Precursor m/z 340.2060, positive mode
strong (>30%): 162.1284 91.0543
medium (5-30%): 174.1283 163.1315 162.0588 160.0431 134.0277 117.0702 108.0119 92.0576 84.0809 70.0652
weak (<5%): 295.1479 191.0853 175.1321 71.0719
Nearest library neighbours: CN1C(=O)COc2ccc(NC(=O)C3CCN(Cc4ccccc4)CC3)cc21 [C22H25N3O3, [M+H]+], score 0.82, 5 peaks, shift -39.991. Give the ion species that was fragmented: [M+H]+. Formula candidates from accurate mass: C14H30FN3O3S (-1.4 ppm), C17H29N3O2S (+2.0 ppm), C15H31FNO4P (+3.7 ppm), C14H28ClF2N5 (-4.1 ppm), C12H30ClN7S (+4.5 ppm); 28 CHNOPSFCl formulas within 10 ppm. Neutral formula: C17H29N3O2S. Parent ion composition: C17H30N3O2S+. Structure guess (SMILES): CN(C)C(CNC1CCN(S(C)(=O)=O)CC1)Cc1ccccc1. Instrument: Bruker timsTOF Pro 2. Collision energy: 40 eV. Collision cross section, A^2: 176.9.
